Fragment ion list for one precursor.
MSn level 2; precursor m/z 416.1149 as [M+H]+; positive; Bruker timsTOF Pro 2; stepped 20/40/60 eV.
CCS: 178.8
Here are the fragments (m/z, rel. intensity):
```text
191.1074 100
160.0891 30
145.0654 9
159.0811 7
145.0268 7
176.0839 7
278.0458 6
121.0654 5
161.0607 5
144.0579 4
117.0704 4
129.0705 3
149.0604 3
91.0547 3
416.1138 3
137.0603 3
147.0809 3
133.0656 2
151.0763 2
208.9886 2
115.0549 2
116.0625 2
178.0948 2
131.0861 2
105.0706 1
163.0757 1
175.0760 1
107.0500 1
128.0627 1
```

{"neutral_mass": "415.1065", "precursor_ion": "C19H21F3NO4S+", "fragments": "278.0458 C11H11F3NO2S+; 145.0268 C7H4F3+; 117.0704 C9H9+; 91.0547 C7H7+", "diagnostic_ions": "91.0547 = benzyl/tropylium", "formula": "C19H20F3NO4S", "rdbe": "9", "groups": "methoxy; sulfonamide; benzene ring; pyrrolidine; trifluoromethyl", "smiles": "COc1ccc(C2CCCN2S(=O)(=O)c2ccccc2C(F)(F)F)cc1OC"}
